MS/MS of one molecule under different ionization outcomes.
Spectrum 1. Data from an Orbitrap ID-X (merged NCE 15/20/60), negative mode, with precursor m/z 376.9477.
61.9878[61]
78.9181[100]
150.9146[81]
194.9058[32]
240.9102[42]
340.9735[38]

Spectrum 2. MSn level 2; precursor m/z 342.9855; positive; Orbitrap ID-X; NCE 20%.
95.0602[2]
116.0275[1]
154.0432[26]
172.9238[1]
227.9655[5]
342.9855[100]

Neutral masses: 341.9783 from 376.9477 as [M+Cl]-; 341.9782 from 342.9855 as [M+H]+.
Q: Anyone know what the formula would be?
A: C11H11BrN4O2S
Q: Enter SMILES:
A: C(=O)(NC1CN(c2nnc(C)s2)C1)c1ccc(Br)o1
